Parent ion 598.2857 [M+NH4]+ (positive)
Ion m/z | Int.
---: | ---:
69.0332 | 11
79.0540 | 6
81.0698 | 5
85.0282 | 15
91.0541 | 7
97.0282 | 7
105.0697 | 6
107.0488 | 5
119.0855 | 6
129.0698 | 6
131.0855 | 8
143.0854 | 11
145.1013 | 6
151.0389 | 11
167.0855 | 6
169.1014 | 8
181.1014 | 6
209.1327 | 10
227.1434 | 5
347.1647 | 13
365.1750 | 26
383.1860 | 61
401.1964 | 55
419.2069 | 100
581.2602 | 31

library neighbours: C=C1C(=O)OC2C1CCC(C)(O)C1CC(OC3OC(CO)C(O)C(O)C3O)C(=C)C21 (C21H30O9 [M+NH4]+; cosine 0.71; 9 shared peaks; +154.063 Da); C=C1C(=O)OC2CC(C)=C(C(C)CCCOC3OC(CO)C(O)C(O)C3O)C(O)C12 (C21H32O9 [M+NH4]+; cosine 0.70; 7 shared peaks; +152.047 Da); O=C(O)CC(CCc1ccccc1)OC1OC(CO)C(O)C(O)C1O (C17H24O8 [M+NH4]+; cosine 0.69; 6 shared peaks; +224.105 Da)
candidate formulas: C17H41ClN10O8S (+0.1 ppm), C29H40O12 (-0.2 ppm), C19H38F2N6O12 (+0.5 ppm), C25H41N8O2PS2 (-2.2 ppm); 260 CHNOPSFCl formulas within 5 ppm
formula: C29H40O12
fragments: 581.2602 C29H41O12+; 419.2069 C23H31O7+; 401.1964 C23H29O6+; 383.1860 C23H27O5+; 365.1750 C23H25O4+
smiles: CC12CCC3C(CCC4(OC5OC(CO)C(O)C(O)C5O)C5OC5CCC34O)C1(O)CC(O)C2c1ccc(=O)oc1
instrument: Orbitrap ID-X, MSn scans merged into one pseudo-MS2
collision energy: stepped or merged NCE 15/20/40/60
